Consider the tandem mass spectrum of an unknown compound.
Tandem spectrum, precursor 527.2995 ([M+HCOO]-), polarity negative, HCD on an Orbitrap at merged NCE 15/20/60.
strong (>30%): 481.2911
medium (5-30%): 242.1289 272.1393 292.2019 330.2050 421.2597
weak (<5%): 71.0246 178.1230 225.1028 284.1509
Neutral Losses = CH2O2 (formic acid from the adduct) to 481.2911
Formula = C26H38N6O3
Smiles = C12CC3CC(C1)CC(C(=O)NC(CCCN=C(N)N)C(=O)NC(Cc1ccccc1)C(N)=O)(C2)C3
